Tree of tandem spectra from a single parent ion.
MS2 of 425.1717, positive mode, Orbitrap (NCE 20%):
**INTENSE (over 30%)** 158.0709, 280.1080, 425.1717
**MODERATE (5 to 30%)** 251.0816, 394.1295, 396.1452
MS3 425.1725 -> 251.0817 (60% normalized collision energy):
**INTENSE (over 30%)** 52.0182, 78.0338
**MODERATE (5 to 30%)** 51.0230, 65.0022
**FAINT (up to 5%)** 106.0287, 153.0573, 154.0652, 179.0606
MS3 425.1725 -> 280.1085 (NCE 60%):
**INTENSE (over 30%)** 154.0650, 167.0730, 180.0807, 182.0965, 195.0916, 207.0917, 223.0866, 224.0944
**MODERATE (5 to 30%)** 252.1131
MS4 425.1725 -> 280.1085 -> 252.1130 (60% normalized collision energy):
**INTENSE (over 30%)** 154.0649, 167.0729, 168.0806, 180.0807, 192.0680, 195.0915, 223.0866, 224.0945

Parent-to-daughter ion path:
C24H21N6O2+ -(C9H10N4)-> C15H11N2O2+
C24H21N6O2+ -(C8H7N3)-> C16H14N3O2+ -(CO)-> C15H14N3O+
Q: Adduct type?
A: [M+H]+
Q: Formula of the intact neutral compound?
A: C24H20N6O2
Q: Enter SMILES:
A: Cc1ccc(-c2cc(C(=O)NCc3nncn3-c3ccccc3)c3c(C)noc3n2)cc1
